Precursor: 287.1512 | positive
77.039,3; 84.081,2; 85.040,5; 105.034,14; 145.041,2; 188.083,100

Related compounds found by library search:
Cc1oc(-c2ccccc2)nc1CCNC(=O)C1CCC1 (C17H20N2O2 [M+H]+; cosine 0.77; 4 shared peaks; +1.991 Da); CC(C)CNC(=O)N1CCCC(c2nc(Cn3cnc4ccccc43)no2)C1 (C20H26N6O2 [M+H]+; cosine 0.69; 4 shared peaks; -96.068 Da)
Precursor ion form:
[M+H]+
What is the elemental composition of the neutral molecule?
C15H18N4O2
Which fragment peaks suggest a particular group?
77.039 = phenyl
What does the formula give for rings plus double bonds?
9
Give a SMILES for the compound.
n1c(N(C)CC(=O)N2CCCC2)noc1-c1ccccc1
Instrument:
Bruker timsTOF Pro 2
Collision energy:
40 eV
Collision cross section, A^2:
166.8
